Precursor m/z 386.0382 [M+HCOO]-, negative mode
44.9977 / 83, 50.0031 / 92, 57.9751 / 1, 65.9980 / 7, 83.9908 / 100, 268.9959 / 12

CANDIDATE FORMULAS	C13H13FN3O3PS (+0.2 ppm), C14H13ClFN3O2S (-0.3 ppm), C12H12N3O7P (-3.8 ppm), C13H12ClN3O6 (-4.3 ppm); 55 CHNOPSFCl formulas within 5 ppm
FORMULA	C14H13ClFN3O2S
PRECURSOR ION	C15H14ClFN3O4S-
FRAGMENTS	268.9959 C11H7ClFN2OS-; 83.9908 C3H2NS-
SMILES	C(NC(=O)c1csc(C(=O)NCC)n1)c1ccc(F)c(Cl)c1
INSTRUMENT	Orbitrap ID-X
COLLISION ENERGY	NCE 60
